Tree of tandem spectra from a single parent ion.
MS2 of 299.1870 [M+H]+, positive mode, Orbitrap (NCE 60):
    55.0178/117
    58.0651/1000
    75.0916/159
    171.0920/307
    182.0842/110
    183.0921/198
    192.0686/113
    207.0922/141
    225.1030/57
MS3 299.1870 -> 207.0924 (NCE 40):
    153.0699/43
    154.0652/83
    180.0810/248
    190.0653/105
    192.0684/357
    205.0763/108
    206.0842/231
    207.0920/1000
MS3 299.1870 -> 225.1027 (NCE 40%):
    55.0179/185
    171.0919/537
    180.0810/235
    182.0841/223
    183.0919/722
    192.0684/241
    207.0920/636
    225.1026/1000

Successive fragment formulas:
C17H23N4O+ -(C3H12N2O)-> C14H11N2+
C17H23N4O+ -(C3H10N2)-> C14H13N2O+
Formula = C17H22N4O
Smiles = C=CC(=O)Nc1cccc(-c2c[nH]cc2CN(C)CCN)c1
